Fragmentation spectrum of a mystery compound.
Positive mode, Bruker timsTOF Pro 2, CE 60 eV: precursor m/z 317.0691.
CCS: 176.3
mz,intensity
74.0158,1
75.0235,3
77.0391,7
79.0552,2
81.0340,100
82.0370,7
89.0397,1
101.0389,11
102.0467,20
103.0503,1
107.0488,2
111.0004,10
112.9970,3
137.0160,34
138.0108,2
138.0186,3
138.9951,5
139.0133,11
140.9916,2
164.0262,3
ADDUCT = [M+H]+
FORMULA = C16H13ClN2O3
SMILES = O=C(Cc1coc(-c2ccc(Cl)cc2)n1)NCc1ccoc1
